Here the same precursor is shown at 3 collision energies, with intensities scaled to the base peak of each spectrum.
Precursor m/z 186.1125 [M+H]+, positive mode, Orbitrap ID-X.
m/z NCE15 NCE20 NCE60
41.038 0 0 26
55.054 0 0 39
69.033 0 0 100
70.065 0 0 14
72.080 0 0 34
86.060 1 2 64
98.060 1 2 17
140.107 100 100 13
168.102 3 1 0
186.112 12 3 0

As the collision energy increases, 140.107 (C8H14NO+) gives way to 69.033 (C4H5O+) as the dominant ion.
1. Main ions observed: 140.107 C8H14NO+; 98.060 C5H8NO+; 86.060 C4H8NO+; 72.080 C4H10N+; 70.065 C4H8N+; 69.033 C4H5O+; 55.054 C4H7+; 41.038 C3H5+
2. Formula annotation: C9H15NO3
3. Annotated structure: CC(C)C(C(=O)O)N1CCCC1=O
